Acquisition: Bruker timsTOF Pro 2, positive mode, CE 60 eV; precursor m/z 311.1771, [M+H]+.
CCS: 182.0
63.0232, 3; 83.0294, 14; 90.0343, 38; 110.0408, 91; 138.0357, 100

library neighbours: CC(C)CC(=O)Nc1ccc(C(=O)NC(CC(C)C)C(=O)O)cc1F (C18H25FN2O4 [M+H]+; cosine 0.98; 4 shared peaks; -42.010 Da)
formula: C16H23FN2O3
groups: amide, alcohol, benzene ring, aryl fluoride
smiles: CCN(CCO)C(=O)c1ccc(NC(=O)CC(C)C)c(F)c1
